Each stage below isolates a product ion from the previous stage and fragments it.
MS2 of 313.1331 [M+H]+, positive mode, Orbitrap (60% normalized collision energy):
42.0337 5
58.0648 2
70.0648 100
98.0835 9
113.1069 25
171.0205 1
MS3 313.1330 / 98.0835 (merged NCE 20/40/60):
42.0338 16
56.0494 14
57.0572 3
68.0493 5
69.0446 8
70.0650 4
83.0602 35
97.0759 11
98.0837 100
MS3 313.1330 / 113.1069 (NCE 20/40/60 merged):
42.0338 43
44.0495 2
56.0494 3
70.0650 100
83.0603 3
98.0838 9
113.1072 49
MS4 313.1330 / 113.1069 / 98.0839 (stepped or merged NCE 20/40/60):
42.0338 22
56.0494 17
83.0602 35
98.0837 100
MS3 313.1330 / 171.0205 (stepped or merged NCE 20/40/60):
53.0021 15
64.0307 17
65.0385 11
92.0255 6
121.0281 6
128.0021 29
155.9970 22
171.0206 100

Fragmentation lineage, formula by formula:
C13H21N4O3S+, minus C8H11N2O3S gives C5H10N2+
C13H21N4O3S+, minus C7H8N2O3S gives C6H13N2+, minus CH3 gives C5H10N2+
1. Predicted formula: C13H20N4O3S
2. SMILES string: CN1CCN(CC(=O)Nc2ccc(S(N)(=O)=O)cc2)CC1
3. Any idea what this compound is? 2-(4-methylpiperazin-1-yl)-N-(4-sulfamoylphenyl)acetamide
